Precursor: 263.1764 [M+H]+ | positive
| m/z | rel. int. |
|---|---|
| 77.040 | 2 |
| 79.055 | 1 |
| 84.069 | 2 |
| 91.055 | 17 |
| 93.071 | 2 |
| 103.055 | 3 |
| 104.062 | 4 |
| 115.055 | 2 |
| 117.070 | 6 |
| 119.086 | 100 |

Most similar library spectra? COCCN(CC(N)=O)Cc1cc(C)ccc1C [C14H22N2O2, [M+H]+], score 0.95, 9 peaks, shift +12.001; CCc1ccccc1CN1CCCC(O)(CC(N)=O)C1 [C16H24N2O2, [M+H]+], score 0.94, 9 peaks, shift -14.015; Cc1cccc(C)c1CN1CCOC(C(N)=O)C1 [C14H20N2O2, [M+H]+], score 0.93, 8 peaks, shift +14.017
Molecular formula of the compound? C15H22N2O2
Which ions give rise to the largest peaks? 119.086 C9H11+; 117.070 C9H9+; 91.055 C7H7+
Is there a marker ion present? 91.055 = benzyl/tropylium; 77.040 = phenyl
Sum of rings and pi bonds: 6
functional_groups: carboxylic acid, tertiary amine, benzene ring, piperazine
State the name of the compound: 2-{4-[(2,6-dimethylphenyl)methyl]piperazin-1-yl}acetic acid
Inferred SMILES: Cc1cccc(C)c1CN1CCN(CC(=O)O)CC1
Instrument: Bruker timsTOF Pro 2
CE: 40 eV
